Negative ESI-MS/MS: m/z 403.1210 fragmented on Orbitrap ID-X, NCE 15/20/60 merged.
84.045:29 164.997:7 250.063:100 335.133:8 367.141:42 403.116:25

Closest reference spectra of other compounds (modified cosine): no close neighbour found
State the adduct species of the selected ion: [M+Cl]-
Top-ranked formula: C18H25ClN2O4
Any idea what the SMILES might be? C(CCC(=O)OC)NC(=O)C(CC(C)C)NC(=O)c1ccc(Cl)cc1
